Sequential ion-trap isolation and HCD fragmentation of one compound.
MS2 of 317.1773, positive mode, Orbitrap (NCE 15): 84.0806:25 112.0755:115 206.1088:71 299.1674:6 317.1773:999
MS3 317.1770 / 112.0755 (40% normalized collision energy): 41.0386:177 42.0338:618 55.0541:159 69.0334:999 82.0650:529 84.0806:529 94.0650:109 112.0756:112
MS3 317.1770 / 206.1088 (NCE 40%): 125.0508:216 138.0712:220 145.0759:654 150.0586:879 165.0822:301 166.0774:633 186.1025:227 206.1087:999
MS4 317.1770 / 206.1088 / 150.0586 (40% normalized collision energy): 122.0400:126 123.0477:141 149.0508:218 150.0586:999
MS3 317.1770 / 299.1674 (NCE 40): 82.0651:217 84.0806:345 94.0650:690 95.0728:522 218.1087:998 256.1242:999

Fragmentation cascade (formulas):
C17H22FN4O+, minus C11H12FN3 gives C6H10NO+
C17H22FN4O+, minus C6H9NO gives C11H13FN3+
C17H22FN4O+, minus H2O gives C17H20FN4+
Which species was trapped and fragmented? [M+H]+
Give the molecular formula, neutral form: C17H21FN4O
SMILES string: c1(-n2nc(C)cc2C)ccc(NC(=O)C2CCN(C)C2)cc1F
